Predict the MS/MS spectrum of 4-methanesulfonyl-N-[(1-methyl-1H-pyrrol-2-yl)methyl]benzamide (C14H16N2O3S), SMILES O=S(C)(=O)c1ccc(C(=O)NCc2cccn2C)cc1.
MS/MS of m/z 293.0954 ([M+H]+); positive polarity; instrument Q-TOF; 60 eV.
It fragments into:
No.	mz	intensity	Ion
1	94.065	100	C6H8N+
2	92.050	11	C6H6N+
3	78.034	11	C5H4N+
4	93.062	9
5	68.052	8
6	93.057	8	C6H7N+
7	77.040	8	C6H5+
8	121.026	6
9	104.025	6	C7H4O+
Ion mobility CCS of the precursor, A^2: 229.8
